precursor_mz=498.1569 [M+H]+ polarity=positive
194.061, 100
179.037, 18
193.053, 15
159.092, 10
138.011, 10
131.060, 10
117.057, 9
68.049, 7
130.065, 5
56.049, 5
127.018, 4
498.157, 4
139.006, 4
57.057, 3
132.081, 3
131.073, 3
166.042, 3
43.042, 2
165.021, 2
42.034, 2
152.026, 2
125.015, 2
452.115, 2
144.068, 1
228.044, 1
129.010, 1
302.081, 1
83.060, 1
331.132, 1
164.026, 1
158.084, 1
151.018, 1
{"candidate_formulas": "C21H28ClN5O5S (-0.7 ppm), C14H33ClN5O8PS (+4.1 ppm), C16H36NO10PS2 (-4.4 ppm); 179 CHNOPSFCl formulas within 5 ppm", "formula": "C21H28ClN5O5S", "precursor_ion": "C21H29ClN5O5S+", "fragments": "193.053 C10H10ClN2+; 179.037 C9H8ClN2+; 159.092 C10H11N2+; 138.011 C7H5ClN+; 131.060 C8H7N2+; 130.065 C9H8N+; 117.057 C8H7N+; 68.049 C4H6N+", "rdbe": "10", "smiles": "CCCn1cc(C(=O)NCC(=O)OCC)c(S(=O)(=O)N2CCN(c3ccccc3Cl)CC2)n1", "name": "ETHYL 2-[(3-{[4-(2-CHLOROPHENYL)PIPERAZIN-1-YL]SULFONYL}-1-PROPYL-1H-PYRAZOL-4-YL)FORMAMIDO]ACETATE", "instrument": "Orbitrap ID-X, MSn scans merged into one pseudo-MS2", "collision_energy": "merged NCE 20/30/40/60"}
